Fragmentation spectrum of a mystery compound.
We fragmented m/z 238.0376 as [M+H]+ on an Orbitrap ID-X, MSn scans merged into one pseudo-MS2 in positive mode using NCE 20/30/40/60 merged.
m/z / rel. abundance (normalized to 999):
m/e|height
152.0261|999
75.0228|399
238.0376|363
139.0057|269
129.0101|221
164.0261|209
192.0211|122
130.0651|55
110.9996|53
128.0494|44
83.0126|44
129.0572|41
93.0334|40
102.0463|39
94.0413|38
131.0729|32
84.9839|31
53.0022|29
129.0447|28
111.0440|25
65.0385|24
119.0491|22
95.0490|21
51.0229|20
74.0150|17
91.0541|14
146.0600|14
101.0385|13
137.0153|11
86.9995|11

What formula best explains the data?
C10H8ClN3O2
Putative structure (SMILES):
Cc1c(C(=O)O)nnn1-c1ccccc1Cl
